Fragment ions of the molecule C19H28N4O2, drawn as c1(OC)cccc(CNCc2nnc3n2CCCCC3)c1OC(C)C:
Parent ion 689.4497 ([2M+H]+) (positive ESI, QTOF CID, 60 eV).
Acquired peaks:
#Product m/z,norm. int. [%]
345.2292,24
303.1809,4
208.1326,2
179.1077,11
167.1302,10
138.1035,72
137.0602,100
Ion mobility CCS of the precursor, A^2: 262.0
